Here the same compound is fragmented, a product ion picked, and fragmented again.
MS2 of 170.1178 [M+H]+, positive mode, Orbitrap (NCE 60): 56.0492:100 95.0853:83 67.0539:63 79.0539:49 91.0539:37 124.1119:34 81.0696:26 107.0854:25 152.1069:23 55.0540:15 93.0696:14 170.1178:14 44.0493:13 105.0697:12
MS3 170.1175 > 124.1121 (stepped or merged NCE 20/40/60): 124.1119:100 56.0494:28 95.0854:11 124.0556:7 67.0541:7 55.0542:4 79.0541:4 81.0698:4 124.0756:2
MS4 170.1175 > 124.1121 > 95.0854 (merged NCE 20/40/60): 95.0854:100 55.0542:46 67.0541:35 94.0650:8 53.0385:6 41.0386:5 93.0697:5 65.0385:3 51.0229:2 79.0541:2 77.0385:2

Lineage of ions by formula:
C9H16NO2+ -(CH2O2)-> C8H14N+ -(CH3N)-> C7H11+
Q: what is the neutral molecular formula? C9H15NO2
Propose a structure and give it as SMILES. O=C(O)C1C2CCCC1CNC2
What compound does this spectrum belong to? 3-azabicyclo[3.3.1]nonane-9-carboxylic acid
